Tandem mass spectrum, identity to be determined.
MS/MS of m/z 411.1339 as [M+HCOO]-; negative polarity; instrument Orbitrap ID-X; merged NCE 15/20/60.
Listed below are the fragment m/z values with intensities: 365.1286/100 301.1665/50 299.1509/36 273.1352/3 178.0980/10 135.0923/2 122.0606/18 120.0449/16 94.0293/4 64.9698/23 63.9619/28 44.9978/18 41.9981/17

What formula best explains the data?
C16H22N4O4S
Deduced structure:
O=S1(=O)CCC(C(N)=O)C12CN(C(=O)c1ccc(NC(C)C)nc1)C2
